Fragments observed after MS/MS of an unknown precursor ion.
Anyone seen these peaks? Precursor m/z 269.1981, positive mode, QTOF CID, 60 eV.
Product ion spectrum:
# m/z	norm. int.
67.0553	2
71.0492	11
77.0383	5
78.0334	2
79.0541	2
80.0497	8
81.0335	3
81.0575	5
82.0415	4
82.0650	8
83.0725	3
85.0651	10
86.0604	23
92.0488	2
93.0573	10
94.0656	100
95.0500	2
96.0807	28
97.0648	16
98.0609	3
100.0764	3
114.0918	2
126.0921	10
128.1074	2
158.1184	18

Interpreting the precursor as [M+H]+ gives M = 269.1981 - 1.0073, i.e. 268.1908 Da.
Only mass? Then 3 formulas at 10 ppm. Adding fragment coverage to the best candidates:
C10H25FN4O3 -0.9 ppm, 7%
C13H24N4O2 +3.3 ppm, 100%
C8H25ClN8 +6.5 ppm, 0%
Going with C13H24N4O2 here - most fragments fit it, +3.3 ppm off, RDBE 4.
Major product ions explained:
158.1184 C8H16NO2+, loss of C5H9N3
97.0648 C6H9O+, loss of C7H16N4O
96.0807 C6H10N+, loss of C7H15N3O2
94.0656 C6H8N+, loss of C7H17N3O2
86.0604 C4H8NO+, loss of C9H17N3O
Structural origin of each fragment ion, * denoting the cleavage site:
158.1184 *CN1CC(OC)CC1COC
Output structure CCCn1ncnc1CN1CC(OC)CC1COC, formula C13H24N4O2.
Caveat: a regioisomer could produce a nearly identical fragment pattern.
